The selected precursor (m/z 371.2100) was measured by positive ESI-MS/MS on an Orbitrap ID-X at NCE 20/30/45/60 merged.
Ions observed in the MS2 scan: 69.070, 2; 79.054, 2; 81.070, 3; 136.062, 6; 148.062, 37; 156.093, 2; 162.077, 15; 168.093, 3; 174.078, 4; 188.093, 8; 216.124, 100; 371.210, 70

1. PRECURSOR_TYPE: [M+H]+
2. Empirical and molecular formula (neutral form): C18H23FN8
3. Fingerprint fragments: 136.062 = protonated adenine
4. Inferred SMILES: CCc1ncnc(N(C)CC2CCN(c3ncnc4nc[nH]c34)CC2)c1F
